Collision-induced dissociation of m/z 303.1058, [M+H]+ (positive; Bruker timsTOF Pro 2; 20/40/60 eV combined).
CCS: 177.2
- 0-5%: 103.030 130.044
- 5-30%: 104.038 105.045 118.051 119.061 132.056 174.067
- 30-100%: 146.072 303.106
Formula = C15H12F2N4O
Smiles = CN(CC(=O)Nc1cc(F)cc(F)c1)c1ccc(C#N)nc1
